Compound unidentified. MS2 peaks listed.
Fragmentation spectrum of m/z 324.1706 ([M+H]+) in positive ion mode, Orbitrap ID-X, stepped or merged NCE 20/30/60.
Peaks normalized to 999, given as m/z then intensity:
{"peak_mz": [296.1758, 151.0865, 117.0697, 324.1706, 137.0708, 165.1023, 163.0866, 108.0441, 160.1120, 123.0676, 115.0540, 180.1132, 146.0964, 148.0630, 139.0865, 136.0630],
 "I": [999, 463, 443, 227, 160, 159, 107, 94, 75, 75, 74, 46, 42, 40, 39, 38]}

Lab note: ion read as [M+H]+, so M = 324.1706 - 1.0073 = 323.1633 Da.
Mass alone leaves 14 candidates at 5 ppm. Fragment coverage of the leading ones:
C19H21N3O2 -0.2 ppm, 100%
C10H23FN7O2P -0.5 ppm, 77%
C9H19F2N9O2 +1.1 ppm, 78%
Highest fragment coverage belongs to C19H21N3O2, which deviates by -0.2 ppm and has RDBE 11.
So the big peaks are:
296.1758 C18H22N3O+, loss of carbon monoxide (CO)
165.1023 C9H13N2O+, loss of C10H9NO
151.0865 C8H11N2O+, loss of C11H11NO
137.0708 C7H9N2O+, loss of C12H13NO
117.0697 C9H9+, loss of C10H13N3O2
Our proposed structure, C1CN(C2Cc3ccccc3C2)CC(=O)N1c1ccnc(OC)c1, matches the formula C19H21N3O2.
